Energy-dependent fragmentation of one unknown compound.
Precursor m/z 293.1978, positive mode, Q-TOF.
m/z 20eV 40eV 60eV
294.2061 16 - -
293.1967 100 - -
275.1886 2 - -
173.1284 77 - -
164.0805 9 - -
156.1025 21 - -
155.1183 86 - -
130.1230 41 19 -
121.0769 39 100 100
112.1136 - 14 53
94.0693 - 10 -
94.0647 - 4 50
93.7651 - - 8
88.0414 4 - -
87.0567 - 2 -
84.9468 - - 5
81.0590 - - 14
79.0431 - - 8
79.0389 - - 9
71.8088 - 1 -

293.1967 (C15H25N4O2+) rules the low-energy spectrum, and 121.0769 (C7H9N2+) rules the high-energy one.
adduct: [M+H]+
formula: C15H24N4O2
smiles: CN(CC1CCCC1O)C(=O)NC1CCCc2cn[nH]c21
name: 3-[(2-hydroxycyclopentyl)methyl]-3-methyl-1-(4,5,6,7-tetrahydro-1H-indazol-7-yl)urea
